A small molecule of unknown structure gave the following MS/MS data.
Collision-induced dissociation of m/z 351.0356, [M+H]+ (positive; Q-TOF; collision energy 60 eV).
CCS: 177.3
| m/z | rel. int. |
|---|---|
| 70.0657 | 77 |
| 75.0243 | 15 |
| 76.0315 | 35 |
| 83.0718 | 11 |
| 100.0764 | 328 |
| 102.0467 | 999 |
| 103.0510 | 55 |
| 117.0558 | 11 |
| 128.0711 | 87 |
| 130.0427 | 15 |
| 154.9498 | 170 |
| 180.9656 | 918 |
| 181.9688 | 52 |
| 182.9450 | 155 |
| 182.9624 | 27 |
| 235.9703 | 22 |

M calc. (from [M+H]+): 351.0356 - 1.0073 = 350.0283 Da
Elemental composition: C15H15BrN2O3, +4.9 ppm, RDBE 9.
Identify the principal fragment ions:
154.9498 C6H4Br+, loss of C9H12N2O3
128.0711 C6H10NO2+, loss of C9H6BrNO
100.0764 C5H10NO+, loss of C10H6BrNO2
76.0315 C6H4+, loss of C9H12BrN2O3
70.0657 C4H8N+, loss of C11H8BrNO3; pyrrolinium (proline/pyrrolidine immonium)
The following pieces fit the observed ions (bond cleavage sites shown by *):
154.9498 *c1cccc(Br)c1
128.0711 *CN1CCCC1C(=O)O
100.0764 *C(=O)C1CCCN1*
76.0315 *c1cccc(*)c1
Taken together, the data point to O=C(O)C1CCCN1Cc1ncc(-c2cccc(Br)c2)o1 (C15H15BrN2O3).
FYI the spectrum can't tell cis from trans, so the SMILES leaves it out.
